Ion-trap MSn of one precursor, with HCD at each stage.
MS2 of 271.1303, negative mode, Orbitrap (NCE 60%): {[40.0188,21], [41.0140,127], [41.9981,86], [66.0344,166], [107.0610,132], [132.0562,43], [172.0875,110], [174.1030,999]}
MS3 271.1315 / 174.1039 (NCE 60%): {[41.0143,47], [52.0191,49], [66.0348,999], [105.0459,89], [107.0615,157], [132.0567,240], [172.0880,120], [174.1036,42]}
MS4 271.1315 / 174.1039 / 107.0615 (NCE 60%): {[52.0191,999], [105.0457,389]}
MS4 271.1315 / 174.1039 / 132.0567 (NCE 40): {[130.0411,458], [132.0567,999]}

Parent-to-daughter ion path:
C13H15N6O-, minus C3H3N3O gives C10H12N3-, minus C3H6 gives C7H6N3-
ADDUCT	[M-H]-
FORMULA	C13H16N6O
SMILES	O=c1[nH]nc(CNc2nc(C3CC3)nc3c2CCC3)[nH]1
